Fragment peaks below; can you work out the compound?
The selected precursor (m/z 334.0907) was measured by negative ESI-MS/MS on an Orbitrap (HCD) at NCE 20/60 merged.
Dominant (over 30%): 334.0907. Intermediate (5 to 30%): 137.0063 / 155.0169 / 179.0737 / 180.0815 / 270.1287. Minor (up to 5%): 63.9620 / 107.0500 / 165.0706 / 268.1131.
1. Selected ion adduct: [M-H]-
2. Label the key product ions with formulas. 180.0815 C13H10N-; 179.0737 C13H9N-; 165.0706 C13H9-; 155.0169 C7H7O2S-; 137.0063 C7H5OS-
3. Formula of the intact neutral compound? C20H17NO2S
4. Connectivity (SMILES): Cc1ccccc1S(=O)(=O)Nc1ccc2c(c1)Cc1ccccc1-2
